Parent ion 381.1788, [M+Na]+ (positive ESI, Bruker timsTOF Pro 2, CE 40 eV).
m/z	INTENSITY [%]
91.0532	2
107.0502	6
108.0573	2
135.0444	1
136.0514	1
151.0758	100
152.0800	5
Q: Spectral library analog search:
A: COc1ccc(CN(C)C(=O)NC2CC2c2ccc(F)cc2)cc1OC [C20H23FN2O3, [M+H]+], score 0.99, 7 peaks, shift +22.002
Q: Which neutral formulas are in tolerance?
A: C20H26N2O4 (+0.9 ppm), C17H33ClF2OS (-3.6 ppm), C14H31ClN2O6 (+7.0 ppm); 53 CHNOPSFCl formulas within 10 ppm
Q: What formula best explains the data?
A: C20H26N2O4
Q: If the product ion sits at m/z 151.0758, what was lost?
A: C11H15N2NaO2
Q: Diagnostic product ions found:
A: 107.0502 = hydroxybenzyl; 91.0532 = benzyl/tropylium
Q: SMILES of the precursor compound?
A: COc1ccc(COC(=O)c2cc(C3CC3)n(C(C)(C)C)n2)cc1OC
